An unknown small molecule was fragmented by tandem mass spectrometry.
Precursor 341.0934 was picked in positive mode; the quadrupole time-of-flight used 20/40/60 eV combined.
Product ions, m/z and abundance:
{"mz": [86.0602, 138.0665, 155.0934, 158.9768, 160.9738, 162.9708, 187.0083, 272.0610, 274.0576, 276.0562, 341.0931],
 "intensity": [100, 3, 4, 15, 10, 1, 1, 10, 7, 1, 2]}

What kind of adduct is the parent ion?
[M+H]+
Mass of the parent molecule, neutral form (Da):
340.0858
What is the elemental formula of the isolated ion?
C15H19Cl2N4O+
Formula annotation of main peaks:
272.0610 C13H16Cl2NO+, 155.0934 C6H11N4O+, 138.0665 C6H8N3O+, 86.0602 C4H8NO+
Fragment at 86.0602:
C4H8NO+
To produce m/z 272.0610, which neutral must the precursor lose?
C2H3N3
So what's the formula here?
C15H18Cl2N4O
Degree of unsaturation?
8
Groups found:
amide; benzene ring; aryl chloride
Canonical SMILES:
CC(C)(NC(=O)CCCn1cncn1)c1c(Cl)cccc1Cl
